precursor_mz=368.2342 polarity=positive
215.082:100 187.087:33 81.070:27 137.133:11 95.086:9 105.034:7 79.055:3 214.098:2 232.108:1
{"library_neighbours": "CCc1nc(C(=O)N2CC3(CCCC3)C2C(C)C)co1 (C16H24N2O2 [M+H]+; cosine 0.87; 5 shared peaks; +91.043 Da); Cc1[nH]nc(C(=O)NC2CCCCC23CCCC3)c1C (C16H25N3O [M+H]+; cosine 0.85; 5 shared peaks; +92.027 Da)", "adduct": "[M+H]+", "candidate_formulas": "C22H29N3O2 (+2.6 ppm), C12H27F2N9O2 (+3.7 ppm), C17H30ClN7 (+4.9 ppm), C17H29F4N3O (+6.1 ppm), C19H33N3O2S (-6.6 ppm); 32 CHNOPSFCl formulas within 10 ppm", "formula": "C22H29N3O2", "fragments": "215.082 C12H11N2O2+, 187.087 C11H11N2O+, 137.133 C10H17+, 95.086 C7H11+, 81.070 C6H9+, 79.055 C6H7+", "smiles": "CC1(C)C2CCC1(C)C(NC(=O)CCCc1nnc(-c3ccccc3)o1)C2", "instrument": "Bruker timsTOF Pro 2", "collision_energy": "40 eV", "ccs": "200.8"}
